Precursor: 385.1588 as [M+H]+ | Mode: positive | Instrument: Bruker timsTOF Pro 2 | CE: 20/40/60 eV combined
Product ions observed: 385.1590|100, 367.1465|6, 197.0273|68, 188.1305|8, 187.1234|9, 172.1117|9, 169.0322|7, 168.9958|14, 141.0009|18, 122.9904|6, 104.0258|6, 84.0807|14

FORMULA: C21H24N2O3S
SMILES: CCS(=O)(=O)c1cccc(C(=O)N2CC3CCCN3Cc3ccccc32)c1
NAME: 9-[3-(ethanesulfonyl)benzoyl]-3,9-diazatricyclo[8.4.0.0,3,7]tetradeca-1(14),10,12-triene
